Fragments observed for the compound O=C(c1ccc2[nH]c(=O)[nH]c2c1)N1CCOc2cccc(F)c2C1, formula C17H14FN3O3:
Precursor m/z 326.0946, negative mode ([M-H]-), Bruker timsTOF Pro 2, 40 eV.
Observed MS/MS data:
-----
111.0251 : 0.02
124.0322 : 0.07
131.0247 : 0.03
132.0318 : 0.13
133.0401 : 0.55
158.0352 : 0.03
159.0557 : 0.20
160.0268 : 0.02
166.0670 : 0.10
175.0509 : 0.04
187.0393 : 0.02
202.0623 : 1.00
326.0951 : 0.03
-----
